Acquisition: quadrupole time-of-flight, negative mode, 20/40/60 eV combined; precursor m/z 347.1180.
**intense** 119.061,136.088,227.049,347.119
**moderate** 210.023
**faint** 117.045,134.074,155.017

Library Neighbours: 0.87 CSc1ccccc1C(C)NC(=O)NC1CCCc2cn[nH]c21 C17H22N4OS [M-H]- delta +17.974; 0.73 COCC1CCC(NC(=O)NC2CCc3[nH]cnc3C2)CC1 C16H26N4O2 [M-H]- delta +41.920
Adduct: [M-H]-
Formula: C16H20N4O3S
Smiles: CS(=O)(=O)c1ccc(CNC(=O)NC2CCCc3cn[nH]c32)cc1
Name: 1-[(4-methanesulfonylphenyl)methyl]-3-(4,5,6,7-tetrahydro-1H-indazol-7-yl)urea
